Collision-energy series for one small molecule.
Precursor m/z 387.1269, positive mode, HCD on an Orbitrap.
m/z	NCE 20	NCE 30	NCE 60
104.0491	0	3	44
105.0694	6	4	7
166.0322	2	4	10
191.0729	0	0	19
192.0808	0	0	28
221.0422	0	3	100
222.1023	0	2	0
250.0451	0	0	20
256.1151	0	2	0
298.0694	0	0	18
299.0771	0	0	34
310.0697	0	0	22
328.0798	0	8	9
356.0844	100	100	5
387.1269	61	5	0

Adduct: [M+H]+. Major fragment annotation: 356.0844 C21H14N3OS+; 104.0491 C7H6N+. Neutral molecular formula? C22H18N4OS. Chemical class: Organosulfur compounds > Thioethers > Aryl thioethers. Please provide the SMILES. CNC(=O)c1ccccc1Sc1ccc2c(C=Cc3ccccn3)n[nH]c2c1. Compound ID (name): Axitinib.
